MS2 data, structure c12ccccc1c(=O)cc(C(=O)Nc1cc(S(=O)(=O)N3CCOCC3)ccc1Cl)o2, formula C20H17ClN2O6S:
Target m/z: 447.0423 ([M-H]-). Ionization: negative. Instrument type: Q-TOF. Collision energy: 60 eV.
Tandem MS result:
   ProductMz           RA        label
      77.039            9        C6H5-
     101.039           12        C8H5-
     145.030          100      C9H5O2-
     151.991            6    C7H3ClNO-
     167.985            4
     167.992            2
